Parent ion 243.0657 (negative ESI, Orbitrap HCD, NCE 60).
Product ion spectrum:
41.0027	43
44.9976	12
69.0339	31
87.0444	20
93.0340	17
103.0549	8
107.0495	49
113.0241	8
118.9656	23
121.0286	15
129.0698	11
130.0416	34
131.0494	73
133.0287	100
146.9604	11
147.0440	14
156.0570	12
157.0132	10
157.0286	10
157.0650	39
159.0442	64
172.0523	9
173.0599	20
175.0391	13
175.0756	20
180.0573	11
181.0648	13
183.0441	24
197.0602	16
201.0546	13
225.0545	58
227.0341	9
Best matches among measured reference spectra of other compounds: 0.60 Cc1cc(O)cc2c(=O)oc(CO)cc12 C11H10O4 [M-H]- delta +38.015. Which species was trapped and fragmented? [M-H]-. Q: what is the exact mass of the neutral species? 244.0736. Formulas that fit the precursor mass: C6H16N2O6S (+0.3 ppm), C9H13ClN4O2 (+1.1 ppm), C8H13N4O3P (+1.8 ppm), C14H12O4 (-2.4 ppm), C5H11F3N6S (+4.8 ppm); 10 CHNOPSFCl formulas within 5 ppm. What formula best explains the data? C14H12O4. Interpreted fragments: 225.0545 C14H9O3-; 197.0602 C13H9O2-; 181.0648 C13H9O-; 180.0573 C13H8O-; 133.0287 C8H5O2-; 107.0495 C7H7O-; 103.0549 C8H7-; 93.0340 C6H5O-. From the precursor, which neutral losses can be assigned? H2O (water) to 225.0545. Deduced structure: Oc1cc(O)cc(C=Cc2c(O)cccc2O)c1. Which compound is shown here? Gnetol. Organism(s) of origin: Gnetum ula, Gnetum montanum, Gnetum klossii and others.
